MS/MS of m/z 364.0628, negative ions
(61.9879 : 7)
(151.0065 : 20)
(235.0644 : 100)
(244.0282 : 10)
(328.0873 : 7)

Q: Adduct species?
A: [M+Cl]-
Q: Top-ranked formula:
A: C17H16ClN3O2
Q: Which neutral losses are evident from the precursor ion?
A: ClH (hydrogen chloride) to 328.0873
Q: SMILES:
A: CCCCC(=O)Nc1ccc(-c2nc3ncccc3o2)c(Cl)c1
Q: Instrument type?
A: Orbitrap ID-X
Q: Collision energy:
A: NCE 60
